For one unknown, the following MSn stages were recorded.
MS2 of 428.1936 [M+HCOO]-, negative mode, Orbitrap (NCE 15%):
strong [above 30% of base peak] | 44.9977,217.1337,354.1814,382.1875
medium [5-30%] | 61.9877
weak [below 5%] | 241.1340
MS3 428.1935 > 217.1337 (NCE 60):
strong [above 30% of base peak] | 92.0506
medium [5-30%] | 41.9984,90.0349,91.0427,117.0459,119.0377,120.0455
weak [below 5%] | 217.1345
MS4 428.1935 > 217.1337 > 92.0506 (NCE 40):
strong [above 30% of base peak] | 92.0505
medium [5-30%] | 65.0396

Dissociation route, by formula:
C21H26N5O5- -(C8H9N3O4)-> C13H17N2O- -(C7H11NO)-> C6H6N-
Q: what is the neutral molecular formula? C20H25N5O3
Which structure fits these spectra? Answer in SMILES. O=C(Nc1ccc(C(=O)N2CCCCCC2)cc1)c1cn(C2CCOC2)nn1
Known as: N-[4-(azepane-1-carbonyl)phenyl]-1-(oxolan-3-yl)-1H-1,2,3-triazole-4-carboxamide
